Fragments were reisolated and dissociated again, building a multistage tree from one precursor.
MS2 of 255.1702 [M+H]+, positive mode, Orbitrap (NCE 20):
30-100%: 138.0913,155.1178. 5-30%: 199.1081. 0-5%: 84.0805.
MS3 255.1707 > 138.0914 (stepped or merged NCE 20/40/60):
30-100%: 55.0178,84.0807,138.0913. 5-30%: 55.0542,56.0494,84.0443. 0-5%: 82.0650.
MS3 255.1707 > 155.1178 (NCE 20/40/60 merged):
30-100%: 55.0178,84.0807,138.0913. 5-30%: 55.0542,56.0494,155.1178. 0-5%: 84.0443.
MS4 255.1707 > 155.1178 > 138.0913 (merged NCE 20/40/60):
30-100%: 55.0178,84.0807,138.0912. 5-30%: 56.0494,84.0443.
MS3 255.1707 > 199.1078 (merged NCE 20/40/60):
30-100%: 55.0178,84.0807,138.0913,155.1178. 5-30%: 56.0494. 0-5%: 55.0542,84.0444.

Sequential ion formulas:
C13H23N2O3+ -(C5H11NO2)-> C8H12NO+
C13H23N2O3+ -(C5H8O2)-> C8H15N2O+ -(H3N)-> C8H12NO+
C13H23N2O3+ -(C4H8)-> C9H15N2O3+
Which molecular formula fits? C13H22N2O3. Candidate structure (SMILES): C=CC(=O)N1CCCC(NC(=O)OC(C)(C)C)C1.
